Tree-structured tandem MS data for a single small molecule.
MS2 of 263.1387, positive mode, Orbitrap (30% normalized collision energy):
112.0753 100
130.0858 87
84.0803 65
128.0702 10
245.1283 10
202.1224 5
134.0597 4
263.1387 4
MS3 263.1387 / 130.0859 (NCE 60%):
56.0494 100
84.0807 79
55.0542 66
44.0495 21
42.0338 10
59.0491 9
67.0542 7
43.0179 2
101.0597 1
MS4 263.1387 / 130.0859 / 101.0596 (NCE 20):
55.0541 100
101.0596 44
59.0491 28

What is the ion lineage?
C14H19N2O3+, minus C8H7NO gives C6H12NO2+, minus CH3N gives C5H9O2+
In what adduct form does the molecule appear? [M+H]+. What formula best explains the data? C14H18N2O3. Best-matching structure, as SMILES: Cc1cccc(NC(=O)N2CCCC(C(=O)O)C2)c1.
